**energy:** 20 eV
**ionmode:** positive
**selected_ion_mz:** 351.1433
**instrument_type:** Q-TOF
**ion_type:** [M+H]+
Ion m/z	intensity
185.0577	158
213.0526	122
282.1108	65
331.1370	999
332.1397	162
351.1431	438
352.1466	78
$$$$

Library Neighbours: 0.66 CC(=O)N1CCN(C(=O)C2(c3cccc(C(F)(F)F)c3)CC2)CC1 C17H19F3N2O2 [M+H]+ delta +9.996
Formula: C17H17F3N4O
Smiles: c1cc(C2(C(=O)N3CCC(n4cncn4)C3)CC2)ccc1C(F)(F)F
Name: 1-(1-{1-[4-(trifluoromethyl)phenyl]cyclopropanecarbonyl}pyrrolidin-3-yl)-1H-1,2,4-triazole
